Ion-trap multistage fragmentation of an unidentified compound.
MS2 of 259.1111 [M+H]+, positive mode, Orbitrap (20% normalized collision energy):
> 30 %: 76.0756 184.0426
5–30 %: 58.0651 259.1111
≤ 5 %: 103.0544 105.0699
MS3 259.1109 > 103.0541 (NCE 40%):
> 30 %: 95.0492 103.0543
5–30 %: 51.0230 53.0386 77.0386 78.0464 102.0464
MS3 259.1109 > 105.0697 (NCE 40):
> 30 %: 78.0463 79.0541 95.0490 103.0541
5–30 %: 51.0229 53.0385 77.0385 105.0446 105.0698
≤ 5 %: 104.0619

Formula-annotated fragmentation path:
C11H19N2O3S+ -(C3H12N2O3S)-> C8H7+
C11H19N2O3S+ -(C3H10N2O3S)-> C8H9+
- Best-fit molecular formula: C11H18N2O3S
- Structure, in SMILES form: CC(O)CNC(C)c1cccc(S(N)(=O)=O)c1
